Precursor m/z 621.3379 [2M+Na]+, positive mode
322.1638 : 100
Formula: C16H21N5O
Instrument: Bruker timsTOF Pro 2
Collision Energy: 60 eV
Ccs: 262.8
